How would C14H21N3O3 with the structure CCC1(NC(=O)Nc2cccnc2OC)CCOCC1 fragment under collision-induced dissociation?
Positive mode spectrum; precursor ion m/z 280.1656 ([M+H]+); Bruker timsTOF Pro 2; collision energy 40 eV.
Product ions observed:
- 82.053   7% "C4H6N2+"
- 93.045   2% "C5H5N2+"
- 95.061   2% "C5H7N2+"
- 110.048   100% "C5H6N2O+"
- 119.024   2% "C6H3N2O+"
- 123.056   5% "C6H7N2O+"
- 125.072   20% "C6H9N2O+"
- 136.027   28% "C6H4N2O2+"
- 151.051   48% "C7H7N2O2+"
CCS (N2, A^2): 174.2
